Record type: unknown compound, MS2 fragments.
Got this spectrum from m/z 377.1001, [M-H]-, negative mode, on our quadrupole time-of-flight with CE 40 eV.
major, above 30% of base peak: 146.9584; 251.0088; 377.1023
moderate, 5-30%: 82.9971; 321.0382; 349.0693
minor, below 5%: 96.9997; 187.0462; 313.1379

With [M-H]- as the ion type, we get M = 377.1001 + 1.0073 = 378.1074.
The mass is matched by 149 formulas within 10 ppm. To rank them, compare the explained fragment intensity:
C9H24FN6O3PS2 +0.2 ppm, 100%
C18H22N2O3S2 +0.5 ppm, 100%
C11H28ClN4O2PS2 -1.6 ppm, 100%
C12H21F3N2O6S +0.4 ppm, 65%
Coverage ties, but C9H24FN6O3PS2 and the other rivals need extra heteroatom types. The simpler C18H22N2O3S2 is right (+0.5 ppm; RDBE 9).
How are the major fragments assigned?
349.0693 C16H17N2O3S2-, loss of ethylene (C2H4)
321.0382 C14H13N2O3S2-, loss of C4H8
251.0088 C11H9NO2S2-, loss of C7H12NO
146.9584 C4H3O2S2-, loss of C14H18N2O
82.9971 C4H3S-, loss of C14H18N2O3S
Interpreted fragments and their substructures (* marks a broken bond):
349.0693 *N(CC(=C)C)C(=O)Cc1ccc(NS(=O)(=O)c2cccs2)cc1
321.0382 *N(CC)C(=O)Cc1ccc(NS(=O)(=O)c2cccs2)cc1
251.0088 *Cc1ccc(NS(=O)(=O)c2cccs2)cc1
146.9584 *S(=O)(=O)c1cccs1
Here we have N-ethyl-N-(2-methylprop-2-en-1-yl)-2-[4-(thiophene-2-sulfonamido)phenyl]acetamide, C18H22N2O3S2, whose SMILES is C=C(C)CN(CC)C(=O)Cc1ccc(NS(=O)(=O)c2cccs2)cc1.
